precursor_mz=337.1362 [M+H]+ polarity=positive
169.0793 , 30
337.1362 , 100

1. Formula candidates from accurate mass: C9H20ClF3N6O2 (+0.3 ppm), C10H18F2N8OS (-0.9 ppm), C20H20N2OS (-2.1 ppm), C22H21ClO (+2.5 ppm); 32 CHNOPSFCl formulas within 5 ppm
2. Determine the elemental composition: C20H20N2OS
3. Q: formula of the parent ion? C20H21N2OS+
4. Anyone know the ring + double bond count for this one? 12
5. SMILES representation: CC1CCc2nc(NC(=O)Cc3cccc4ccccc34)sc2C1
6. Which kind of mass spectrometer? Orbitrap ID-X
7. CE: NCE 20
